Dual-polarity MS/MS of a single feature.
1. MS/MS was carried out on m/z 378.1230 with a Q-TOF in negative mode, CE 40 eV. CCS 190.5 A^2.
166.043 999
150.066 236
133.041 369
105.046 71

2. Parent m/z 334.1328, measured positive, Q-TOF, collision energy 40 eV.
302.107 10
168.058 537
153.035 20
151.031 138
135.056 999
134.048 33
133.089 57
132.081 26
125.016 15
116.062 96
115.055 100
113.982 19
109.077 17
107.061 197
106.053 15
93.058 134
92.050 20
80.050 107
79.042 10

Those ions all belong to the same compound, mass 333.1248 from 378.1230 as [M+HCOO]-, 333.1255 from 334.1328 as [M+H]+.
Q: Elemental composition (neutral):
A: C17H20ClN3O2
Q: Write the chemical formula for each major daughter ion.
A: from the [M+H]+ precursor, 168.058 C9H11ClN+, 151.031 C9H8Cl+, 135.056 C7H7N2O+, 107.061 C6H7N2+, 93.058 C6H7N+
Q: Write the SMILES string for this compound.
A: c1cnccc1CNC(=O)NC(C)C(OC)c1ccc(Cl)cc1
